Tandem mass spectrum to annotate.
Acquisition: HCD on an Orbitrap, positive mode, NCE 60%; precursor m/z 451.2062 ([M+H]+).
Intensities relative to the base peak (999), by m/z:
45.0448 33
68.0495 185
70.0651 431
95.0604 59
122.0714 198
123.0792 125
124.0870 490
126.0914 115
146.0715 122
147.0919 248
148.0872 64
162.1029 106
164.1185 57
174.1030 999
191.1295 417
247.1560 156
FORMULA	C21H25F3N6O2
NAME	Leniolisib
SMILES	c12ncnc(NC3CCN(C(=O)CC)C3)c1CN(c1cnc(OC)c(C(F)(F)F)c1)CC2
